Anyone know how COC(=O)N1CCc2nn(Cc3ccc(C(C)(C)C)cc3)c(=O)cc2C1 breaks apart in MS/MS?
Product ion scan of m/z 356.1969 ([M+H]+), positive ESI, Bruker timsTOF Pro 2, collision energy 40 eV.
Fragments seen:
DOMINANT [over 30%]: [147.1174]
INTERMEDIATE [5 to 30%]: [105.0701 117.0704 119.0858 132.0938]
MINOR [up to 5%]: [91.0547 107.0857]
